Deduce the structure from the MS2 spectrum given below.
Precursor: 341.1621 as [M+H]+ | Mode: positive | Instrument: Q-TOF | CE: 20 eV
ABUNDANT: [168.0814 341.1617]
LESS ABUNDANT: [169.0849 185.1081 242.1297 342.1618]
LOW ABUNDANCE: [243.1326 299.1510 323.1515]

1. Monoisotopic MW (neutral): 340.1535
2. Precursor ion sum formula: C18H21N4O3+
3. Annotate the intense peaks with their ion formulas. 242.1297 C14H16N3O+; 185.1081 C12H13N2+; 168.0814 C12H10N+
4. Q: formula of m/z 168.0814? C12H10N+
5. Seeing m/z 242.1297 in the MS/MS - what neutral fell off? C4H5NO2
6. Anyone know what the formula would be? C18H20N4O3
7. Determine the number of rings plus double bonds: 11
8. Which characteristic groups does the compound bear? amide, benzene ring, pyridine
9. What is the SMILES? CC(=O)NCC(=O)NCC(=O)NC(c1ccccc1)c1ccccn1
10. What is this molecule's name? 2-acetamido-N-({[phenyl(pyridin-2-yl)methyl]carbamoyl}methyl)acetamide
